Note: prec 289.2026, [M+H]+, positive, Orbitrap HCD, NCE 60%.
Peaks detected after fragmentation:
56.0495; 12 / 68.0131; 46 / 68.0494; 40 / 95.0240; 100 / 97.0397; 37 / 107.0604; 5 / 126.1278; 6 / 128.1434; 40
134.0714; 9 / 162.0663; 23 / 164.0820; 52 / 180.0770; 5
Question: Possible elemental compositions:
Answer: C16H24N4O (+1.1 ppm), C16H32S2 (+2.7 ppm), C13H25FN4O2 (-2.9 ppm), C14H29N2O2P (-4.7 ppm)
Question: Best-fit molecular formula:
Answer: C16H24N4O
Question: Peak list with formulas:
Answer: 164.0820 C8H10N3O+; 162.0663 C8H8N3O+; 134.0714 C7H8N3+; 128.1434 C8H18N+; 126.1278 C8H16N+; 68.0494 C4H6N+; 68.0131 C3H2NO+; 56.0495 C3H6N+
Question: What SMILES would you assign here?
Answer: C1CC1c1ncc(C(=O)N2CCC(C)(CC)CC2)c(N)n1
